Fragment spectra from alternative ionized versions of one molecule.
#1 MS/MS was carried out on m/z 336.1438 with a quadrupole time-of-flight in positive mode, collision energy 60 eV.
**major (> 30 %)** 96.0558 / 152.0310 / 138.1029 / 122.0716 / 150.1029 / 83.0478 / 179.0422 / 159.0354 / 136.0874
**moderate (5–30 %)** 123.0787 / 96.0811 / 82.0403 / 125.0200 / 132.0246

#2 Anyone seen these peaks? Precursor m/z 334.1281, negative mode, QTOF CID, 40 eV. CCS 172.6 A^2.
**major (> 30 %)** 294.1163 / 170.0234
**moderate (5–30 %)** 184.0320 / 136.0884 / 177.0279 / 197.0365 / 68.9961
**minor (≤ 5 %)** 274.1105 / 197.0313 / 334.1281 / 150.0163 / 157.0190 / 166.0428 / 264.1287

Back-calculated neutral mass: 335.1365 from 336.1438 as [M+H]+, 335.1354 from 334.1281 as [M-H]-.
{"formula": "C16H16F3N5", "fragments": "from the [M-H]- precursor, 294.1163 C16H13FN5-, 177.0279 C9H3F2N2-, 170.0234 C8H3F3N-, 136.0884 C7H10N3-, 68.9961 CF3-", "smiles": "C1CCCCn2c1nnc2CNc1cc(C#N)ccc1C(F)(F)F"}
